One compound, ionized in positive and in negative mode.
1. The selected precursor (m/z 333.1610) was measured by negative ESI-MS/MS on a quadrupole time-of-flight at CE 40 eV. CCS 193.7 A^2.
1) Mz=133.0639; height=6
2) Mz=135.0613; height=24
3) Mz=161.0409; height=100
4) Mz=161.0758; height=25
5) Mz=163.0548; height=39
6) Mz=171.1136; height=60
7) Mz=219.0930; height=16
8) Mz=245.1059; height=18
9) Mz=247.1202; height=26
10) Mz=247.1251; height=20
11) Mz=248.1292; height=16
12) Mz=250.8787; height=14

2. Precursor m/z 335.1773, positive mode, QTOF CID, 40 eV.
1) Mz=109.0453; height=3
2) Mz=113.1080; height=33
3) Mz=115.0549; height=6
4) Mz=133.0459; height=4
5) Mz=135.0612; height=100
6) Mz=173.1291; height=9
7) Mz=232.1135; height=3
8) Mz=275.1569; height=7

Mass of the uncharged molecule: 334.1683 from 333.1610 as [M-H]-; 334.1700 from 335.1773 as [M+H]+.
Determine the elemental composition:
C18H23FN2O3
Annotate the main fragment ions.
from the [M+H]+ precursor, 275.1569 C16H20FN2O+, 173.1291 C8H17N2O2+, 135.0612 C9H8F+, 133.0459 C9H6F+, 113.1080 C6H13N2+
What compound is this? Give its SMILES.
CC(CC(=O)O)N1CCN(C(=O)C2CCc3cc(F)ccc32)CC1
